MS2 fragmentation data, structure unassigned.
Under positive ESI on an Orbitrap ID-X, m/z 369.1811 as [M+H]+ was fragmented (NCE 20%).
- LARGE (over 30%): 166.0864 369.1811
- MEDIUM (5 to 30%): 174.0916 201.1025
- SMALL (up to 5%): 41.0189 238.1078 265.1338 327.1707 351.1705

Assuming [M+H]+, subtracting the adduct gives 369.1811 - 1.0073 = 368.1738 Da for the neutral.
Against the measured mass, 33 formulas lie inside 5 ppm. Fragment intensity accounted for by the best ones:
C21H24N2O4 +0.6 ppm, 96%
C14H24N8O2S -1.3 ppm, 91%
C16H25ClN6O2 +2.9 ppm, 93%
C15H25N6O3P +3.4 ppm, 93%
The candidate C21H24N2O4 wins on explained fragment intensity; error +0.6 ppm, RDBE 11.
Candidate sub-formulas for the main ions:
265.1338 C17H17N2O+, loss of C4H8O3
201.1025 C12H13N2O+, loss of C9H12O3
174.0916 C11H12NO+, loss of C10H13NO3
166.0864 C9H12NO2+, loss of C12H13NO2
Suggested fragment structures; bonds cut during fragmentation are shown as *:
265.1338 *C1CC2(O)c3[nH]c4ccccc4c3CC(*)N2CC1=CC
NP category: Alkaloids > Tryptophan alkaloids > Corynanthe type
The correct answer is 19Z-16-epi-Voacarpine, C21H24N2O4, SMILES CC=C1CN2C3Cc4c([nH]c5ccccc45)C2(O)CC1C3(CO)C(=O)OC.
